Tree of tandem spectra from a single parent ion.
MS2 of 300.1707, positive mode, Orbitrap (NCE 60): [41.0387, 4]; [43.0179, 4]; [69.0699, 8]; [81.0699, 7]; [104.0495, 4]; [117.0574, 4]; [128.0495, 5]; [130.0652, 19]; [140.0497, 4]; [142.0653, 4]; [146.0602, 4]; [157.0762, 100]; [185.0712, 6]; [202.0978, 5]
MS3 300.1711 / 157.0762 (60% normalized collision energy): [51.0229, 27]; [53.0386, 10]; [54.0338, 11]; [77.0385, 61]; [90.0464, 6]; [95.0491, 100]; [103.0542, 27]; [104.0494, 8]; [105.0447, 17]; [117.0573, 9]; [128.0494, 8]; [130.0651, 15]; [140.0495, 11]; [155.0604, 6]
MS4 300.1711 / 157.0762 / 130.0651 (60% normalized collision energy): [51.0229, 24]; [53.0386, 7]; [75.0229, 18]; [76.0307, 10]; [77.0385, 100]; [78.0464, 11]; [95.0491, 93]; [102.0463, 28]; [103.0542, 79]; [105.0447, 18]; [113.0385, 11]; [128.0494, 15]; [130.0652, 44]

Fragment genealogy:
C17H22N3O2+, minus C7H13NO2 gives C10H9N2+, minus CHN gives C9H8N+
1. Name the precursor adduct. [M+H]+
2. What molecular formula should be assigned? C17H21N3O2
3. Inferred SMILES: CC1(NC(=O)Cc2cnn(-c3ccccc3)c2)CCOCC1
